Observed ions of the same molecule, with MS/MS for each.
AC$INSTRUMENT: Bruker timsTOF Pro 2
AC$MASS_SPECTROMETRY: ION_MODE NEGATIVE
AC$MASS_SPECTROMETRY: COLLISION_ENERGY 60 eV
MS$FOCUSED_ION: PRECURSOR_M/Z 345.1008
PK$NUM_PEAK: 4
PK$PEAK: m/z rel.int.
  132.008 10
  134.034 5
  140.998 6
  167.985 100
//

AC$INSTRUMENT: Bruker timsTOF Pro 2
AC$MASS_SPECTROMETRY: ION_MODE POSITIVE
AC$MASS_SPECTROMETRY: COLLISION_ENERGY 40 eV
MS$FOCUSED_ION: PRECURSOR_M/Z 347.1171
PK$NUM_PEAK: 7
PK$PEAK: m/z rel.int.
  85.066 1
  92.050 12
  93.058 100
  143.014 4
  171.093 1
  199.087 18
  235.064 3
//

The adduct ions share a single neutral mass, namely 346.1081 from 345.1008 as [M-H]-; 346.1098 from 347.1171 as [M+H]+.
Formula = C18H19ClN2O3
Fragments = from the [M-H]- precursor, 167.985 C7H3ClNO2-; 132.008 C7H2NO2-
Smiles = Clc1cc(NC(=O)C2CCCOC2)ccc1OCc1cccnc1
